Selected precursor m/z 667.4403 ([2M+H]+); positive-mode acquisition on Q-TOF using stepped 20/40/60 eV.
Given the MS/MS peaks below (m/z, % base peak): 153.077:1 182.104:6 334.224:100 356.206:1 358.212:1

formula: C17H27N5O2
fragments: 334.224 C17H28N5O2+; 182.104 C7H12N5O+
groups: amide, lactam
smiles: CC(C)C1CCC(C(=O)NCc2nnc3n2CCN(C)C3=O)CC1
